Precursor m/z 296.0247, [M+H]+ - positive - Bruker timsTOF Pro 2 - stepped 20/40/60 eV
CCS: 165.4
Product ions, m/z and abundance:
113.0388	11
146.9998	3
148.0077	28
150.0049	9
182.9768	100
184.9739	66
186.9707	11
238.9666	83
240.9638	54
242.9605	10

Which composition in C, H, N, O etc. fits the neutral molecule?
C14H11Cl2NO2
SMILES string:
O=C(NC1CC1)c1ccc(-c2cc(Cl)ccc2Cl)o1
